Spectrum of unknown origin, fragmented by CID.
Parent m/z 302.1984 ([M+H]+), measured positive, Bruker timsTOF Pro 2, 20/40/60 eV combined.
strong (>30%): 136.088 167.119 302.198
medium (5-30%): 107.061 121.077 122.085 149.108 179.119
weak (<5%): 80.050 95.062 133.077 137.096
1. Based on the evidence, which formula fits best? C16H23N5O
2. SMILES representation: Cc1cnc(NCC2CCCOC2c2nccn2C)nc1C
